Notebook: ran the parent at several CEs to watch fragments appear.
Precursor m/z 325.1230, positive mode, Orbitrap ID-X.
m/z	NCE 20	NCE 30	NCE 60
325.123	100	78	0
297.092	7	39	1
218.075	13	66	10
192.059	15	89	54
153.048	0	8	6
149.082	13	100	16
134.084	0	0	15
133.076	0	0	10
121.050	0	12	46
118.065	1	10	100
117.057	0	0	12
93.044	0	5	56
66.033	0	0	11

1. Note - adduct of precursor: [M+H]+
2. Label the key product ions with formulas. 297.092 C14H13N6S+; 93.044 C5H5N2+; 66.033 C4H4N+
3. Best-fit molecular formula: C16H16N6S
4. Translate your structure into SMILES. CCn1nc(C)cc1-c1nn2c(-c3ccc(C)cc3)nnc2s1
